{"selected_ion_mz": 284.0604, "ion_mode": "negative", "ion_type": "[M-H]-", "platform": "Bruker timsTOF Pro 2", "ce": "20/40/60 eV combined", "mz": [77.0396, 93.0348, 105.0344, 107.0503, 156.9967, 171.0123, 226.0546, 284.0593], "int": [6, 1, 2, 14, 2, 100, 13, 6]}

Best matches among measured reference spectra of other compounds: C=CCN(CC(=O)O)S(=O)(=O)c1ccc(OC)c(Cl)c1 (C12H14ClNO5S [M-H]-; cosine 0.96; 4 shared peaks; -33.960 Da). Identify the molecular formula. C12H15NO5S. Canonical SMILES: C=CCN(CC(=O)O)S(=O)(=O)c1ccccc1OC.
